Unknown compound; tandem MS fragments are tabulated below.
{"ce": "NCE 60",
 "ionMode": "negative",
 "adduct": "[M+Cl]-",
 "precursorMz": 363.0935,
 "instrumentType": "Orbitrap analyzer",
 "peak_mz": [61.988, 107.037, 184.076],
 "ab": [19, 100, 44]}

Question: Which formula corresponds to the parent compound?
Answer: C18H20N2O2S
Question: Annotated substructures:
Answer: aniline nitrogen, benzene ring
Question: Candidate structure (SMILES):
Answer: S=C(NCC1CCCO1)Nc1ccc(Oc2ccccc2)cc1
Question: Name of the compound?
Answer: 1-(4-phenoxyphenyl)-3-(tetrahydrofuran-2-ylmethyl)thiourea
